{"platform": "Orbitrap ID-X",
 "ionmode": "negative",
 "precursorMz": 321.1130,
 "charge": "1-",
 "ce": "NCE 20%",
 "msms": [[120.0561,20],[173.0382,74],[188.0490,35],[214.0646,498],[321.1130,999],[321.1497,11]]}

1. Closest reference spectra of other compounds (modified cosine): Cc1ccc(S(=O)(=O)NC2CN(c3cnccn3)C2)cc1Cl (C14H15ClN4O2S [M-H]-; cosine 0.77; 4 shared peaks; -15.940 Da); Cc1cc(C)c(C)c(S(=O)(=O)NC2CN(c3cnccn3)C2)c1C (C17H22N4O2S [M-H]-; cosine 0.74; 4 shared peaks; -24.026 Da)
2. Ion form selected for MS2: [M-H]-
3. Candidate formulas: C18H20F2OS (-0.1 ppm), C8H18F4N6OS (+1.2 ppm), C13H18N6O2S (-2.9 ppm), C13H15FN6O3 (+4.1 ppm); 32 CHNOPSFCl formulas within 5 ppm
4. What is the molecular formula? C13H18N6O2S
5. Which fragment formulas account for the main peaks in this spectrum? 214.0646 C8H12N3O2S-; 188.0490 C6H10N3O2S-; 173.0382 C6H9N2O2S-
6. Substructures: sulfonamide; pyrazole
7. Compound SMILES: Cc1nn(C)c(C)c1S(=O)(=O)NC1CN(c2cnccn2)C1
